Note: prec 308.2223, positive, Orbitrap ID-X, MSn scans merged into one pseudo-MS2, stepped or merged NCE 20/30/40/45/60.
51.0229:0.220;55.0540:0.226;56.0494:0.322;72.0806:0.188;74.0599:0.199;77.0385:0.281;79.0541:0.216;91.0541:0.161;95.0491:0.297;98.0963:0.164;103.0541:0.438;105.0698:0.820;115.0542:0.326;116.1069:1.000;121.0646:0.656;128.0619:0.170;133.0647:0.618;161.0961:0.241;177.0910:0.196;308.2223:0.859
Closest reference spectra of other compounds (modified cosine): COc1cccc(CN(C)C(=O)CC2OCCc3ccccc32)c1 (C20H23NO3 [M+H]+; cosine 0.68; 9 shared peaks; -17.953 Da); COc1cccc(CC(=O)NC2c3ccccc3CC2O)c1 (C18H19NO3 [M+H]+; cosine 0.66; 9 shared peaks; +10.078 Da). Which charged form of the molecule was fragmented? [M+H]+. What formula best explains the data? C18H29NO3. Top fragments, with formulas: 133.0647 C9H9O+; 121.0646 C8H9O+; 116.1069 C6H14NO+; 115.0542 C9H7+; 105.0698 C8H9+; 103.0541 C8H7+; 95.0491 C6H7O+; 56.0494 C3H6N+. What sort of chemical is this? Tyrosols and derivatives. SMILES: CC(C)NCC(O)COc1ccc(CCOCC2CC2)cc1. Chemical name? Levobetaxolol.
